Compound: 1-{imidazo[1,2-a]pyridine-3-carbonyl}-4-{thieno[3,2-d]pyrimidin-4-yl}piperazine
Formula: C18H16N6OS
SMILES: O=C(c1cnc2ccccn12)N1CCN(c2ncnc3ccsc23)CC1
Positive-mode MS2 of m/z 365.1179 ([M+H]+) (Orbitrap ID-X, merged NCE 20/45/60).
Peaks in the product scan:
#Ion m/z	rel_int (%)
90.034	3
96.044	3
117.045	7
119.060	3
145.040	100
151.032	3
178.043	3
188.082	4
204.059	6
205.054	2
214.098	5
247.065	9
365.117	27
